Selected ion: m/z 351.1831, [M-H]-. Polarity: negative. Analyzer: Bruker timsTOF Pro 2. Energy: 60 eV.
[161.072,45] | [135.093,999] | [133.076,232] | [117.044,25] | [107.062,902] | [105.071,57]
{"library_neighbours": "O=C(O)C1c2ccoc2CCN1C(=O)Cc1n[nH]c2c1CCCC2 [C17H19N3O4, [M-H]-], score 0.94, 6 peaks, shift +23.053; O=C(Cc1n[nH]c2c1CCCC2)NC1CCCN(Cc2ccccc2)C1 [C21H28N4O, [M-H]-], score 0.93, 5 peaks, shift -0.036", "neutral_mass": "352.1899", "candidate_formulas": "C17H33FO2S2 (-0.6 ppm), C20H24N4O2 (+1.3 ppm), C14H30Cl2N6 (-1.5 ppm), C16H30ClFN2O3 (-7.2 ppm); 40 CHNOPSFCl formulas within 10 ppm", "formula": "C20H24N4O2", "precursor_ion": "C20H23N4O2-", "fragments": "161.072 C9H9N2O-, 135.093 C8H11N2-, 133.076 C8H9N2-, 107.062 C6H7N2-, 105.071 C8H9-", "smiles": "O=C(Cc1n[nH]c2c1CCCC2)NC1CCN(Cc2ccccc2)C1=O"}
